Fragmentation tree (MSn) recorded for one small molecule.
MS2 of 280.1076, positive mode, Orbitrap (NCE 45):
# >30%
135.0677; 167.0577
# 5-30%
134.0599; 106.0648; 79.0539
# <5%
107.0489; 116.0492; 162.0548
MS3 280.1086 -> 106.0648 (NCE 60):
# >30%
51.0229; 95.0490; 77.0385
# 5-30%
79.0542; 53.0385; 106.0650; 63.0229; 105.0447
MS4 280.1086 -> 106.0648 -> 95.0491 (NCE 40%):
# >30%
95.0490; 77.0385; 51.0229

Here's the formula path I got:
C16H14N3O2+ -(C9H6N2O2)-> C7H8N+
Question: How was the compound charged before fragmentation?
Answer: [M+H]+
Question: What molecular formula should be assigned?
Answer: C16H13N3O2
Question: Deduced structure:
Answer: O=c1cc(-c2nc(-c3ccccc3)no2)cc(C2CC2)[nH]1
